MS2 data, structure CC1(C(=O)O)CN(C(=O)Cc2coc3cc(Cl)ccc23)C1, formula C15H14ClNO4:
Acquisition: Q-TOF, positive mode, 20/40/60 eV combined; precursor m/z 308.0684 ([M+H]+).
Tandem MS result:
m/z: 308.0689 116.0711 165.0106 102.0464 69.0336 101.0391 70.0653
height: 100.0 94.7 89.8 21.3 21.1 16.7 11.1
